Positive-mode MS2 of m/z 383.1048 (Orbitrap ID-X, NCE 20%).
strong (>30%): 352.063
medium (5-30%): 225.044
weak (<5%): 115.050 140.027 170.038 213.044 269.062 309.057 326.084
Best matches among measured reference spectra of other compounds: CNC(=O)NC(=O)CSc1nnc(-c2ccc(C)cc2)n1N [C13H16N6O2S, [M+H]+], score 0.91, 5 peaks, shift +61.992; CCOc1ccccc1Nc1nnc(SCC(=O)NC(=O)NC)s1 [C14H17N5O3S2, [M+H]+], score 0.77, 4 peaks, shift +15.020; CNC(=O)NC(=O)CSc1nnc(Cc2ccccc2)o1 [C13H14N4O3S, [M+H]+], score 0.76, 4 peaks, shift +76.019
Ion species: [M+H]+
What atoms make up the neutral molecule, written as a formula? C15H19ClN6O2S
PRECURSOR_FORMULA: C15H20ClN6O2S+
Fragmentation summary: 352.063 C14H15ClN5O2S+; 309.057 C13H14ClN4OS+; 225.044 C8H9N4O2S+
Candidate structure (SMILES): CCn1c(CNc2cccc(Cl)c2)nnc1SCC(=O)NC(=O)NC
